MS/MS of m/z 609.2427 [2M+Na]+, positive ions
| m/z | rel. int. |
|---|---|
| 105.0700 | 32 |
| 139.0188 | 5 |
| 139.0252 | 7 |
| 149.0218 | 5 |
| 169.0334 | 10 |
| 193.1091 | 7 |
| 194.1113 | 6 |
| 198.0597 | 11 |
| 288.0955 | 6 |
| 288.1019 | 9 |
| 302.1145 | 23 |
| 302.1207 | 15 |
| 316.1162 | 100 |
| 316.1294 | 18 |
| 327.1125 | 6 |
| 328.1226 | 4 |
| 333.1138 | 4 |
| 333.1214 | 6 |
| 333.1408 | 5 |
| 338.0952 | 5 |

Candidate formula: C15H19NO5. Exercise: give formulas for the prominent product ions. 316.1162 C15H19NNaO5+; 149.0218 C6H6NaO3+; 105.0700 C8H9+. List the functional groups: carboxylic acid, amide, benzene ring. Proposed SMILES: CC(CNC(=O)c1ccc2c(c1)OCCCO2)CC(=O)O. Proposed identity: 4-[(3,4-dihydro-2H-1,5-benzodioxepin-7-yl)formamido]-3-methylbutanoic acid. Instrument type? Bruker timsTOF Pro 2. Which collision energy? 60 eV. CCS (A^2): 242.2.
